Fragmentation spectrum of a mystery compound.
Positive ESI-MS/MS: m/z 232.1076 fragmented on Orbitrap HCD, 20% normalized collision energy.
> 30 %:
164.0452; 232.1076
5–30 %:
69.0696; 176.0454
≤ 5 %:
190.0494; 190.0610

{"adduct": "[M+H]+", "precursor_ion": "C12H14N3O2+", "fragments": "176.0454 C8H6N3O2+, 164.0452 C7H6N3O2+, 69.0696 C5H9+", "formula": "C12H13N3O2", "rdbe": "8", "smiles": "CC(C1CC1)n1ncc2cc(C(=O)O)cnc21"}
